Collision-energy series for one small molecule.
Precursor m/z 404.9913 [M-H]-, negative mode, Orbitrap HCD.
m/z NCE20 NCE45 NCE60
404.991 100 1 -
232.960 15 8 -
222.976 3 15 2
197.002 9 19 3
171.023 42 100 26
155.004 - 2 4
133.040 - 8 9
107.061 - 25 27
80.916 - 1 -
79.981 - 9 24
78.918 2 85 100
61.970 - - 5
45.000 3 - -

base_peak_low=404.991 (C17H14BrN2O3S-); base_peak_high=78.918 (Br-)
Which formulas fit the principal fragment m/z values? 222.976 C10H8BrO-; 197.002 C7H5N2O3S-; 171.023 C6H7N2O2S-; 79.981 H2NO2S-; 78.918 Br-. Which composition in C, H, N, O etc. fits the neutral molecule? C17H15BrN2O3S. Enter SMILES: NS(=O)(=O)c1cccc(NC(=O)C2C3Cc4c(Br)cccc4C32)c1.
